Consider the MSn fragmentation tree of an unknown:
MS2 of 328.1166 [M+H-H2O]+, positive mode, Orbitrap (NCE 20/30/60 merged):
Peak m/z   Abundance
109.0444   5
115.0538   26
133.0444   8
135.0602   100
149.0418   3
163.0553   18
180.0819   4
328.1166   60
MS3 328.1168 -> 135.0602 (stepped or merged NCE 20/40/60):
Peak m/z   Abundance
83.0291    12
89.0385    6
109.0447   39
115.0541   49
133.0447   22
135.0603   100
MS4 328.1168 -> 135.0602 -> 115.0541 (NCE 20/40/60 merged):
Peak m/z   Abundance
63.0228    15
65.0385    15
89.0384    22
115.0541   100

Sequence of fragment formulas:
C19H19FNOS+ -(C10H11NOS)-> C9H8F+ -(FH)-> C9H7+
{"formula": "C19H20FNO2S", "smiles": "O=C(NCC1(O)CCCc2sccc21)C1(c2ccc(F)cc2)CC1"}
